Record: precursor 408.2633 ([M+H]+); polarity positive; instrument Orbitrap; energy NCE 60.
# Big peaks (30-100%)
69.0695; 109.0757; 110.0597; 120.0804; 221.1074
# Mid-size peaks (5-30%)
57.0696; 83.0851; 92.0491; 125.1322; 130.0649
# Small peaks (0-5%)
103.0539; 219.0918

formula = C25H33N3O2
groups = amide, benzene ring, pyridine
smiles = CC(C)C1CCC(C(=O)NC(Cc2ccccc2)C(=O)NCc2ccccn2)CC1
